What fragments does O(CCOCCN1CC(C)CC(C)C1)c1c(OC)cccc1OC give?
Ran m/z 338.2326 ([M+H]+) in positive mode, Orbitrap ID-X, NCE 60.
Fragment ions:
+++, > 30 %: 55.054 [C4H7+]; 140.143 [C9H18N+]. ++, 5–30 %: 69.070 [C5H9+]; 126.127 [C8H16N+]; 58.065 [C3H8N+]; 83.085 [C6H11+]; 44.049 [C2H6N+]; 97.101 [C7H13+]; 112.112 [C7H14N+]; 56.049 [C3H6N+]; 98.096 [C6H12N+]; 72.080 [C4H10N+]. +, ≤ 5 %: 84.080 [C5H10N+]; 70.065 [C4H8N+].
